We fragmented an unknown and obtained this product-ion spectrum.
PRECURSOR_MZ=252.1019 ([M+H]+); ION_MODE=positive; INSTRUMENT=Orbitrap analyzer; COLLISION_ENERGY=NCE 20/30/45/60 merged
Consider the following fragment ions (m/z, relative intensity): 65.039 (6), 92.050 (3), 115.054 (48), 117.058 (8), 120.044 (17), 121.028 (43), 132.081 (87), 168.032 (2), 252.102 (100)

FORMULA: C16H13NO2
SMILES: Oc1ccccc1C1=NC2c3ccccc3CC2O1
